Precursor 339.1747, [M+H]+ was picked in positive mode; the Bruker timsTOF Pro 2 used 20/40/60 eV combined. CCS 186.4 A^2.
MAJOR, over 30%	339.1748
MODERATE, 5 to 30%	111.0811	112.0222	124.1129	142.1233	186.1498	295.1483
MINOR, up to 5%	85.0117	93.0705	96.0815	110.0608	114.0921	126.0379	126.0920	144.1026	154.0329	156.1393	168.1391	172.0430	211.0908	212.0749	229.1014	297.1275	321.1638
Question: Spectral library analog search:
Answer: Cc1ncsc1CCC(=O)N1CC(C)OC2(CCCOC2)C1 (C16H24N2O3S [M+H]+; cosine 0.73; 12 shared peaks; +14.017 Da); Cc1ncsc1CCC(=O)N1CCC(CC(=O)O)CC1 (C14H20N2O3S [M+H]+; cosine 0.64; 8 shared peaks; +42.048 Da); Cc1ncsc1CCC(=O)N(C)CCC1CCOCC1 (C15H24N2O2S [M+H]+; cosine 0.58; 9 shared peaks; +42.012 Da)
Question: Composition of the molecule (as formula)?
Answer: C17H26N2O3S
Question: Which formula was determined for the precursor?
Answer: C17H27N2O3S+
Question: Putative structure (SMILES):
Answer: C1N(C(=O)CCc2scnc2C)CC(C)OC12CCOC(C)C2
